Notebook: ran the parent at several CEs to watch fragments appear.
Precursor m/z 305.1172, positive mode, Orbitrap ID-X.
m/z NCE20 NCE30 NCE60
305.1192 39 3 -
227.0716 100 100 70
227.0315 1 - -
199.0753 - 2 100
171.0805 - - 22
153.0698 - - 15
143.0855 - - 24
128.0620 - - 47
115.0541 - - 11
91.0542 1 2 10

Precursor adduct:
[M+H]+
Neutral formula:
C20H16O3
Q: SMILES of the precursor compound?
Cc1coc2cc3oc(=O)c(Cc4ccccc4)c(C)c3cc12
